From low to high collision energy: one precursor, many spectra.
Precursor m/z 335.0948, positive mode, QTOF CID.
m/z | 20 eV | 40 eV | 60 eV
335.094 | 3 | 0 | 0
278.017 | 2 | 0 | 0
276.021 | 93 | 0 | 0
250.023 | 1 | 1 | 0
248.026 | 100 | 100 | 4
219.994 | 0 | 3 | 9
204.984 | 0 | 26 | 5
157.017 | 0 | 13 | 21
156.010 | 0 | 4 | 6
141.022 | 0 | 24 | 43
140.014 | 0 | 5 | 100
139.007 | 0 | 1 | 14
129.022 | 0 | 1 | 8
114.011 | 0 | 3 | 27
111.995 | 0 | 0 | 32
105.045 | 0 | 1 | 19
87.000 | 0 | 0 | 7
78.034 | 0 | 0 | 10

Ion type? [M+H]+. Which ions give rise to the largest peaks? 276.021 C9H11ClN3O3S+, 248.026 C8H11ClN3O2S+, 204.984 C6H6ClN2O2S+, 141.022 C6H6ClN2+, 114.011 C5H5ClN+, 111.995 C5H3ClN+, 105.045 C6H5N2+. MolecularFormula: C12H19ClN4O3S. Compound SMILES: CCCNC(=O)CNS(=O)(=O)c1cnc(NCC)c(Cl)c1.
